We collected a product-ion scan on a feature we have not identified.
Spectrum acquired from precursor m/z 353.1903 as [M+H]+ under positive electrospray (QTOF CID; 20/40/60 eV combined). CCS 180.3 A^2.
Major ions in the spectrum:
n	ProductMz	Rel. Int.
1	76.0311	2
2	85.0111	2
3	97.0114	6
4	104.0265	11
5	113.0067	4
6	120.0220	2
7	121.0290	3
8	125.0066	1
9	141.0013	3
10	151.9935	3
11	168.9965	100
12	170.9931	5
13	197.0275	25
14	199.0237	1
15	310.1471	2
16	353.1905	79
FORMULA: C18H28N2O3S
SMILES: N1(CCC(C)C)CCN(C(=O)c2ccccc2S(=O)(=O)CC)CC1
NAME: 1-[2-(ethanesulfonyl)benzoyl]-4-(3-methylbutyl)piperazine
